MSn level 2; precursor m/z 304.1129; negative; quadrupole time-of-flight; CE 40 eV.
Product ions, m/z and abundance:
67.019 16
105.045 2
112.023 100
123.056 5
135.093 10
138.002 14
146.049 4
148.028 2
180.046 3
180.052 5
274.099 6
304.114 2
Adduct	[M-H]-
Formula	C15H19N3O2S
Smiles	Cc1cscc1NC(=O)C1CCOC1c1cnn(C)c1C
